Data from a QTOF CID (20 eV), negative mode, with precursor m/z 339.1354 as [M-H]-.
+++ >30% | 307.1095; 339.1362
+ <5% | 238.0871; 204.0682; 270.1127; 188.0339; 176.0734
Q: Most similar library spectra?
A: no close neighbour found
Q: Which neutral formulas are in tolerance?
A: C19H20N2O4 (+1.1 ppm), C16H21FN2O5 (-2.3 ppm), C10H25N6O3PS (-5.8 ppm), C19H23ClF2O (+6.3 ppm), C11H25ClN6O2S (-6.3 ppm); 62 CHNOPSFCl formulas within 10 ppm
Q: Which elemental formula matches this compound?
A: C19H20N2O4
Q: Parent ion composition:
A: C19H19N2O4-
Q: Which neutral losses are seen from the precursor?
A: CH4O (methanol) to 307.1095
Q: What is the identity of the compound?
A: N-(2-methoxy-1-phenylethyl)-5-oxo-2,3,4,5-tetrahydro-1,4-benzoxazepine-7-carboxamide
Q: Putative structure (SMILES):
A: COCC(NC(=O)c1ccc2c(c1)C(=O)NCCO2)c1ccccc1
